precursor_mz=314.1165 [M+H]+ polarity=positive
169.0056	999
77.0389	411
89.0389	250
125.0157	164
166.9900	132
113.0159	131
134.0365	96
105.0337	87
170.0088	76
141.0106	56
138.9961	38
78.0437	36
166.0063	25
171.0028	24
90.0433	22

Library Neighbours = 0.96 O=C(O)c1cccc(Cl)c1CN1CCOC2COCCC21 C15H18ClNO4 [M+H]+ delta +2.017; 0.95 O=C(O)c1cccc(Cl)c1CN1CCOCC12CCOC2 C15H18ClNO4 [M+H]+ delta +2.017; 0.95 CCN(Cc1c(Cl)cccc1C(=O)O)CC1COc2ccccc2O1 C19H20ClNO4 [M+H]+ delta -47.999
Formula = C15H20ClNO4
Fragments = 169.0056 C8H6ClO2+; 166.9900 C8H4ClO2+; 125.0157 C7H6Cl+; 89.0389 C7H5+; 77.0389 C6H5+
Groups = carboxylic acid; methoxy; tertiary amine; benzene ring; morpholine; aryl chloride
Smiles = COCC1(C)CN(Cc2c(Cl)cccc2C(=O)O)CCO1
Name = 3-chloro-2-{[2-(methoxymethyl)-2-methylmorpholin-4-yl]methyl}benzoic acid
Instrument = Bruker timsTOF Pro 2
Collision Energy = 60 eV
Ccs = 163.0
